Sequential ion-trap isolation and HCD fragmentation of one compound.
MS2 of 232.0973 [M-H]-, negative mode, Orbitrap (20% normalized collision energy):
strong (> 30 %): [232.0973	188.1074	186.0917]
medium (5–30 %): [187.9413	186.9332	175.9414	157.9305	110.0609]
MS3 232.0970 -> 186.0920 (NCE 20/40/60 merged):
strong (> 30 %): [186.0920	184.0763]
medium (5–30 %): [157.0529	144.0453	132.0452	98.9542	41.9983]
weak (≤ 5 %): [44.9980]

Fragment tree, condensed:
C13H14NO3- -(CH2O2)-> C12H12NO-
Which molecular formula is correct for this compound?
C13H15NO3
Q: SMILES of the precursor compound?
O=C(O)C1CCCCN1C(=O)c1ccccc1
